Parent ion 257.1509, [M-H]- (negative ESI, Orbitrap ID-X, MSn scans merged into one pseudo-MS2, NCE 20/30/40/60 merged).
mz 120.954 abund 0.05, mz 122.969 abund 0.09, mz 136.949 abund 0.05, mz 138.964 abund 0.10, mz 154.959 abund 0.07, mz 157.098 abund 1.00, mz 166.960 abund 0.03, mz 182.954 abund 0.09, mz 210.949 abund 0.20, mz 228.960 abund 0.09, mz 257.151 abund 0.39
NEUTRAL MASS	258.1580
FORMULA	C12H22N2O4
FRAGMENTS	157.098 C7H13N2O2-
NEUTRAL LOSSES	C5H8O2 (a Boc group, as isobutene + CO2) to 157.098
SMILES	CC(C(=O)O)N1CCN(C(=O)OC(C)(C)C)CC1
